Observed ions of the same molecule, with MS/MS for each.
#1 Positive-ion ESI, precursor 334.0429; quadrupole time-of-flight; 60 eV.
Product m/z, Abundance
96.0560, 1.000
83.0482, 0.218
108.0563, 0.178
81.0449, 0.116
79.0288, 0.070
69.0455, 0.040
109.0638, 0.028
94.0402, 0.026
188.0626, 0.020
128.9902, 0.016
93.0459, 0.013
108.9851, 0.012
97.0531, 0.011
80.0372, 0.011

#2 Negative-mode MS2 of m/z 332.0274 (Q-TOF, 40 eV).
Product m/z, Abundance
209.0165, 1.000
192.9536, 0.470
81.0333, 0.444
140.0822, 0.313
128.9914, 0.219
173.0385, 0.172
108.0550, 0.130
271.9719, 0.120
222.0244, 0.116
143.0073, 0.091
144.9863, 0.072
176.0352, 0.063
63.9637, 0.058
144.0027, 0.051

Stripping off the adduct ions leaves 333.0356 from 334.0429 as [M+H]+, 333.0347 from 332.0274 as [M-H]-.
- Proposed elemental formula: C12H13ClFN3O3S
- For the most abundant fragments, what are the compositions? from the [M-H]- precursor, 271.9719 C9H4ClFN3O2S-, 192.9536 C6H3ClFO2S-, 140.0822 C6H10N3O-, 128.9914 C6H3ClF-, 108.0550 C5H6N3-
- Structure, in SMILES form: COCCn1ccc(NS(=O)(=O)c2cc(F)ccc2Cl)n1
